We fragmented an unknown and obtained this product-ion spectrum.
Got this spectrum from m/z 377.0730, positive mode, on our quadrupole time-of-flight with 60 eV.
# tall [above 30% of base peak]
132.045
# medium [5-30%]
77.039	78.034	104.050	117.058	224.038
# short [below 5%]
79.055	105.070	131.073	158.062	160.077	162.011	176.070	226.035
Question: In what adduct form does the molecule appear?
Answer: [M+H]+
Question: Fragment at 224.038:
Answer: C10H10NO3S+
Question: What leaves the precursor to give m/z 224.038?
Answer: C8H8ClN
Question: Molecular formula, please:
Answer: C18H17ClN2O3S
Question: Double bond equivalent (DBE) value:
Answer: 11
Question: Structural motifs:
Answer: amide; aniline nitrogen; sulfonamide; benzene ring; aryl chloride
Question: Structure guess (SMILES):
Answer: O=C(c1ccc(N2CCCS2(=O)=O)cc1)N1CCc2c(Cl)cccc21
